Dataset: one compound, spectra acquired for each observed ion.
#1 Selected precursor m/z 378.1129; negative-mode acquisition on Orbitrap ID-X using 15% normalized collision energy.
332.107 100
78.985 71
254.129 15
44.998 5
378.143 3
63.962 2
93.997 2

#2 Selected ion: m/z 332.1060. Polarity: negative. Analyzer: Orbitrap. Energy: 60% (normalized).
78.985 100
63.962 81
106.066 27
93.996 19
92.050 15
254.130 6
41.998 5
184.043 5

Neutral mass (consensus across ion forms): 333.1147 from 378.1129 as [M+HCOO]-; 333.1133 from 332.1060 as [M-H]-
Formula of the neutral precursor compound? C16H19N3O3S
Label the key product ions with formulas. from the [M-H]- precursor, 106.066 C7H8N-, 93.996 CH4NO2S-, 92.050 C6H6N-, 78.985 CH3O2S-, 63.962 O2S-
Give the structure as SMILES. c1cc(C)ccc1N(CC(=O)NCc1ccncc1)S(C)(=O)=O
